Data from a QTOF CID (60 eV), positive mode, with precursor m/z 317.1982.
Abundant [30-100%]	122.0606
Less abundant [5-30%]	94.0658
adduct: [M+H]+
candidate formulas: C16H29ClN2O2 (-2.6 ppm), C17H24N4O2 (+3.2 ppm), C12H22F2N8 (-8.3 ppm); 19 CHNOPSFCl formulas within 10 ppm
formula: C17H24N4O2
groups: amide
smiles: CCc1nnc(CC2CCC(NC(=O)c3ccn(C)c3C)C2)o1
